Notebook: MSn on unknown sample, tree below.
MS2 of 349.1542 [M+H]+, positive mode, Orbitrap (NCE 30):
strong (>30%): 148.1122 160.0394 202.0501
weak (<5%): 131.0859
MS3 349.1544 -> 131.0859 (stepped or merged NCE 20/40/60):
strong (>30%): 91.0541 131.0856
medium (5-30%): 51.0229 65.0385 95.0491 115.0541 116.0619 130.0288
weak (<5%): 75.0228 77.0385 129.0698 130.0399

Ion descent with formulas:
C21H21N2O3+ -(C11H10N2O3)-> C10H11+
Q: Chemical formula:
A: C21H20N2O3
Q: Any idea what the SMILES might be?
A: CC1CN(C(=O)CCN2C(=O)c3ccccc3C2=O)Cc2ccccc21
